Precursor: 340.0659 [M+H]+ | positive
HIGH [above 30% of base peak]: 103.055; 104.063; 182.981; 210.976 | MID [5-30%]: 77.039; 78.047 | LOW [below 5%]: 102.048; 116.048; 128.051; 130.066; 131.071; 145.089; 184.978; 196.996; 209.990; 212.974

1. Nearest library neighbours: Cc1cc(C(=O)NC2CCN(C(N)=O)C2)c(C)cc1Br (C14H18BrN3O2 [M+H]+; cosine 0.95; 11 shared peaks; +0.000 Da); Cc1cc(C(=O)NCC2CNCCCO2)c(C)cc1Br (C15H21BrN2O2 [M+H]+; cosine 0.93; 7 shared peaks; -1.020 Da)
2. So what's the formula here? C14H18BrN3O2
3. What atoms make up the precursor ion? C14H19BrN3O2+
4. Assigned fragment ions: 210.976 C9H8BrO+, 182.981 C8H8Br+, 104.063 C8H8+, 103.055 C8H7+, 77.039 C6H5+
5. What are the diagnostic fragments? 77.039 = phenyl
6. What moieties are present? amide; urea; benzene ring; pyrrolidine; aryl bromide
7. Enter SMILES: Cc1cc(C)c(Br)c(C(=O)NC2CCN(C(N)=O)C2)c1
8. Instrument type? Bruker timsTOF Pro 2
9. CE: 60 eV
10. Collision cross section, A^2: 168.0
